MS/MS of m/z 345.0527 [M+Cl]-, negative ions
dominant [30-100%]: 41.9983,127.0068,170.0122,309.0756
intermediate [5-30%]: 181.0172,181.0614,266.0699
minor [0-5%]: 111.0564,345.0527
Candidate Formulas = C13H15ClN4O3 (+0.1 ppm), C10H19Cl2F3N2O (+2.1 ppm), C11H19FN2O3S2 (+3.8 ppm); 33 CHNOPSFCl formulas within 5 ppm
Formula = C13H15ClN4O3
Diagnostic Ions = 41.9983 = cyanate
Smiles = O=C1CC(NC(=O)Nc2cncc(Cl)c2)C(=O)N1C(C)C
Instrument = Orbitrap ID-X, MSn scans merged into one pseudo-MS2
Collision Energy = NCE 15/20/40/60 merged
